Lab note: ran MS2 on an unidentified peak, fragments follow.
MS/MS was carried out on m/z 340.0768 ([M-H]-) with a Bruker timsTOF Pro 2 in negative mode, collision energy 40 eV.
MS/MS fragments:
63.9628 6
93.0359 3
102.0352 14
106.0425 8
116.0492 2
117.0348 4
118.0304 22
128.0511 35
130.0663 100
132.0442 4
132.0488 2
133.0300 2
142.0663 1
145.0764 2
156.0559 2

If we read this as [M-H]-, the neutral should be 340.0768 + 1.0073 = 341.0841 Da.
Taking C17H15N3O3S from the 84 candidates at 10 ppm (+1.9 ppm error, RDBE 12).
Main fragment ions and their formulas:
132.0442 C8H6NO-, loss of C9H8N2O2S
130.0663 C9H8N-, loss of C8H6N2O3S
128.0511 C9H6N-, loss of C8H8N2O3S
118.0304 C7H4NO-, loss of C10H10N2O2S
117.0348 C8H5O-, loss of C9H9N3O2S
102.0352 C7H4N-, loss of C10H10N2O3S
63.9628 O2S-, loss of C17H14N3O
Assign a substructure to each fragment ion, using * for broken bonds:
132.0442 *Cc1noc2ccccc12
130.0663 *C(C)c1ccc(C#N)cc1
128.0511 *C(C)c1ccc(C#N)cc1
118.0304 *c1noc2ccccc12
With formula C17H15N3O3S, the structure that explains the spectrum is CC(NS(=O)(=O)Cc1noc2ccccc12)c1ccc(C#N)cc1.
